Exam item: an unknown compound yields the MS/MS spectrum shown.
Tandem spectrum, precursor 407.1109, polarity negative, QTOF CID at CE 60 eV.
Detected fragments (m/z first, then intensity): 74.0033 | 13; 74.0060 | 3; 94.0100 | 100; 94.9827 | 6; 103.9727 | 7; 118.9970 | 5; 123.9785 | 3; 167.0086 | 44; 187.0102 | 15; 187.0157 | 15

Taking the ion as [M-H]-, the neutral mass is 407.1109 + 1.0073 = 408.1182 Da.
Accurate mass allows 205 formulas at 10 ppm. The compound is C17H18F2N6O2S (+0.4 ppm, 11 rings plus double bonds).
Here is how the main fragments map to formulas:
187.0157 C7H5F2N2S-, loss of C10H12N4O2
167.0086 C7H4FN2S-, loss of C10H13FN4O2
What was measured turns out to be Cc1cc(N2CCC(NC(=O)c3cc4c(C(F)F)nn(C)c4s3)C2=O)n(C)n1, i.e. C17H18F2N6O2S.
Heads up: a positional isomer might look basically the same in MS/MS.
